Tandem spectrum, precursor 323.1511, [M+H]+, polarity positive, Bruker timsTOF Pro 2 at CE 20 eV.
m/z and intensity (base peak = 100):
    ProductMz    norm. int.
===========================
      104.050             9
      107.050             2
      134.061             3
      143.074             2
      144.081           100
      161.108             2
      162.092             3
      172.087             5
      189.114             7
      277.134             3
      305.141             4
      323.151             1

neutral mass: 322.1430
formula: C18H18N4O2
neutral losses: H2O (water) to 305.141
smiles: CC(NC(=O)Cc1ccccc1O)c1cn(-c2ccccc2)nn1
